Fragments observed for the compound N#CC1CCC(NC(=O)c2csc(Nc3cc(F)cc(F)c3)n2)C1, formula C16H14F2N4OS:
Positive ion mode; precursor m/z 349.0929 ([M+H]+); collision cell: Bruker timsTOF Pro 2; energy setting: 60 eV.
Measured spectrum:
Medium	144.9926
Tall	113.0203 [C6H3F2+], 126.0157 [C6H2F2N+], 140.0313, 169.9878, 170.9954, 184.0037, 211.0145 [C9H5F2N2S+]
